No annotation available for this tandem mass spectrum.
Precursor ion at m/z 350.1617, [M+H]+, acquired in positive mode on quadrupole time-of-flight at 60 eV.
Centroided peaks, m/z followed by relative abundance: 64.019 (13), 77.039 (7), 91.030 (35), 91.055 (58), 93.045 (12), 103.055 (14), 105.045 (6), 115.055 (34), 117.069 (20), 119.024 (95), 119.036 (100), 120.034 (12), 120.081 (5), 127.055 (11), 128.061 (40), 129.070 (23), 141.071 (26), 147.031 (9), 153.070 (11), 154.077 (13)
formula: C19H19N5O2
smiles: O=C(c1ccc2[nH]nnc2n1)N1CC(c2ccccc2)C2COCCC21
